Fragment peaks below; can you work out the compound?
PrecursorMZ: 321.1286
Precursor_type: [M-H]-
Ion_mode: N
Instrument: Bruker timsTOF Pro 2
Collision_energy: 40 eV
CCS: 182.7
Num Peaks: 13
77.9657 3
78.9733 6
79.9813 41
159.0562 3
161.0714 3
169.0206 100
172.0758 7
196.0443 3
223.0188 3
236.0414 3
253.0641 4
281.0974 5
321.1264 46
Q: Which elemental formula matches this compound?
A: C16H22N2O3S
Q: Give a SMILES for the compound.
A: Cc1ccc(S(N)(=O)=O)c(C(=O)N(C2CC2)C(C)C2CC2)c1
Q: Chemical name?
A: N-cyclopropyl-N-(1-cyclopropylethyl)-5-methyl-2-sulfamoylbenzamide
